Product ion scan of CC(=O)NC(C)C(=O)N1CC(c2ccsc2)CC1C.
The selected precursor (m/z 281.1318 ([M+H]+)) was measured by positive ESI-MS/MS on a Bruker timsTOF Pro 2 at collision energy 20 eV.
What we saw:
dominant, >30%	168.085 [C9H14NS+]
intermediate, 5-30%	86.060 [C4H8NO+], 114.055 [C5H8NO2+]
minor, <5%	239.120 [C12H19N2OS+]
Collision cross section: 166.1
